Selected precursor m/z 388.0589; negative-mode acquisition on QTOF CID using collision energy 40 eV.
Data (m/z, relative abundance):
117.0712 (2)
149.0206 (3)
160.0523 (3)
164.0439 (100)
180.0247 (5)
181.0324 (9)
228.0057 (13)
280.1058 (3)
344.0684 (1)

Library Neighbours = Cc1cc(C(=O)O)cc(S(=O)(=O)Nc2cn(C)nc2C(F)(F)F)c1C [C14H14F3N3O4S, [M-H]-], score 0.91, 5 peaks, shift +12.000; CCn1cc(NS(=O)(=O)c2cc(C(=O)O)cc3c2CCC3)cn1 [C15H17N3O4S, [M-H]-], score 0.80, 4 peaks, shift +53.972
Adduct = [M-H]-
Formula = C15H14F3N3O4S
Groups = carboxylic acid; sulfonamide; benzene ring; pyrazole; trifluoromethyl
Smiles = n1c(C(F)(F)F)c(NS(=O)(=O)c2cc(C(=O)O)cc3c2CCC3)cn1C
